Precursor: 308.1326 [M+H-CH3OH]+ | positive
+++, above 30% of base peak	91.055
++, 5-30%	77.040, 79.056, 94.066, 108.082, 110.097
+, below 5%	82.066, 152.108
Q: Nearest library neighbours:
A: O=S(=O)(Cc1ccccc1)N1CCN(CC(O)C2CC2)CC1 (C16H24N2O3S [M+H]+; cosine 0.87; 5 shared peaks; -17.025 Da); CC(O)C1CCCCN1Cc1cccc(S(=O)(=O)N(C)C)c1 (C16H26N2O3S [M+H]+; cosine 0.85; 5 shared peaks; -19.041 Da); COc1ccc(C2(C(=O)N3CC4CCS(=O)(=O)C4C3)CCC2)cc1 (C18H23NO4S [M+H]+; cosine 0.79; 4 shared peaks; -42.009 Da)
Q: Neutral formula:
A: C17H25NO4S
Q: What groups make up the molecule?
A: methoxy, sulfonamide, benzene ring, morpholine
Q: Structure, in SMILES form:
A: COC1CCCC1C1COCCN1S(=O)(=O)c1ccccc1C
Q: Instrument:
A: Bruker timsTOF Pro 2
Q: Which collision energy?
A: 60 eV
Q: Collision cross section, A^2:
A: 165.1
